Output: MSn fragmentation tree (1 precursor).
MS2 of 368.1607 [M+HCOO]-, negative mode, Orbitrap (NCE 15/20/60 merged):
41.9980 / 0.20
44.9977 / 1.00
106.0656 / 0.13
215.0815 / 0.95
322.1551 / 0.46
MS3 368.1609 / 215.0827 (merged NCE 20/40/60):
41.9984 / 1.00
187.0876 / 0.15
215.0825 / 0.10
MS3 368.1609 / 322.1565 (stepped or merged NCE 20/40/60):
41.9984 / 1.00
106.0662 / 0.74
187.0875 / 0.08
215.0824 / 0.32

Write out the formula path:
C20H22N3O4-, minus C8H11NO2 gives C12H11N2O2-
C20H22N3O4-, minus CH2O2 gives C19H20N3O2-
FORMULA: C19H21N3O2
SMILES: c1cc2c(ccn2C)cc1C(O)CNC(=O)Nc1ccccc1C
